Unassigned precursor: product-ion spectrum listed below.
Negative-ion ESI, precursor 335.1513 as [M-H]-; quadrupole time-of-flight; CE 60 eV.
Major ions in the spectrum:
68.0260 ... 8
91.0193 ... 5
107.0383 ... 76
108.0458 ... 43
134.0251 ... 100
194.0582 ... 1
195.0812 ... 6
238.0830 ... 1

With [M-H]- as the ion type, we get M = 335.1513 + 1.0073 = 336.1586.
Taking C19H20N4O2 from the 41 candidates at 10 ppm (-0.1 ppm error, RDBE 12).
The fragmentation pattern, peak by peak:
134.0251 C7H4NO2-, loss of C12H15N3
108.0458 C6H6NO-, loss of C13H13N3O
91.0193 C6H3O-, loss of C13H16N4O
68.0260 C2H2N3-, loss of C17H17NO2
These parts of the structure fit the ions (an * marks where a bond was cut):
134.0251 *Oc1cccc(NC(*)=O)c1
108.0458 *Nc1cccc(O*)c1
91.0193 *Oc1cccc(*)c1
68.0260 *n1cncn1
Identified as 3-phenyl-N-{3-[2-(1H-1,2,4-triazol-1-yl)ethoxy]phenyl}propanamide (C19H20N4O2); SMILES: O=C(CCc1ccccc1)Nc1cccc(OCCn2cncn2)c1
